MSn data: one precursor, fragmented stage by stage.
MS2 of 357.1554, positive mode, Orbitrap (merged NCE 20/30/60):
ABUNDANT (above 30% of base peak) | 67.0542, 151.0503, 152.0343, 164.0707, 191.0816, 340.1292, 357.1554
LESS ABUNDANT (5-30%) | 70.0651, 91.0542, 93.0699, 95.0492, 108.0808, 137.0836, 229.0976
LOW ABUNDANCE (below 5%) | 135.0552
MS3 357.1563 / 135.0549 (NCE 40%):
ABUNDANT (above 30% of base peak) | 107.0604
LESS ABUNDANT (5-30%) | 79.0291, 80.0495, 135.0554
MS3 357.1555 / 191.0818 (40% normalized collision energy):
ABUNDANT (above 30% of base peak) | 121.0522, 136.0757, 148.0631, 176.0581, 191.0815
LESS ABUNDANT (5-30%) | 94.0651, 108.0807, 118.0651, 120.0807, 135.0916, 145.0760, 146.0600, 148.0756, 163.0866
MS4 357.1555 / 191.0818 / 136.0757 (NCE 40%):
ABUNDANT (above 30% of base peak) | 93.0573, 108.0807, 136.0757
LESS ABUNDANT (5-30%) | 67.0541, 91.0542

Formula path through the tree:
C18H21N4O4+, minus C11H14N2O3 gives C7H7N2O+
C18H21N4O4+, minus C8H10N2O2 gives C10H11N2O2+, minus C2HNO gives C8H10NO+
adduct	[M+H]+
formula	C18H20N4O4
smiles	CC(C)c1cc(C(=O)N2CC3CC2C3c2ocnc2C(N)=O)cc(=O)[nH]1
